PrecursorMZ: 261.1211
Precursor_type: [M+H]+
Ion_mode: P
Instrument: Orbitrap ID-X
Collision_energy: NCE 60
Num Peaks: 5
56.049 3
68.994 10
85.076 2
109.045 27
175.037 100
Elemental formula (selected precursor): C12H16F3N2O+. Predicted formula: C12H15F3N2O. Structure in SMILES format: FC(F)(F)Oc1ccc(CN2CCNCC2)cc1. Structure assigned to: 1-[4-(trifluoromethoxy)benzyl]piperazine.
